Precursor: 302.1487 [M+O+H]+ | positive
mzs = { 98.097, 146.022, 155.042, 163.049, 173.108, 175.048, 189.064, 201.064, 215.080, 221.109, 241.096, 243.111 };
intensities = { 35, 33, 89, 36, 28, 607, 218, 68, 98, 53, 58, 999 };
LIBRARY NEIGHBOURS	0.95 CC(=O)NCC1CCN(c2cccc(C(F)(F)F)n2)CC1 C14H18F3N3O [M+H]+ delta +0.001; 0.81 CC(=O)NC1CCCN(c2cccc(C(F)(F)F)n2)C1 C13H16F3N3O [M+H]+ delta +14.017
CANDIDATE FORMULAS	C9H16FN9O (+1.1 ppm), C16H19N3O2 (-4.3 ppm), C9H19N9S (-6.7 ppm); 20 CHNOPSFCl formulas within 10 ppm
FORMULA	C16H19N3O2
FRAGMENTS	243.111 C14H15N2O2+; 241.096 C14H13N2O2+; 215.080 C12H11N2O2+; 201.064 C11H9N2O2+; 175.048 C9H7N2O2+
SMILES	CC1CCC(NC(=O)c2cnc3ccccn3c2=O)CC1
INSTRUMENT	Bruker timsTOF Pro 2
COLLISION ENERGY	40 eV
CCS	159.9
